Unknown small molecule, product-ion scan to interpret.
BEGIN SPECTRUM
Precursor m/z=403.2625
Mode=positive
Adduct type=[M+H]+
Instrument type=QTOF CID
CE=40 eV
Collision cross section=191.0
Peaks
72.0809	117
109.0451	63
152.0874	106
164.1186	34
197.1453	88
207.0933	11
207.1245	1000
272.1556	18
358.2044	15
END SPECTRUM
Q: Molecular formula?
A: C21H31FN6O
Q: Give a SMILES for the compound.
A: CN(C)CCN(Cc1ccc(F)cc1)C(=O)NCCc1nnc2n1CCCCC2
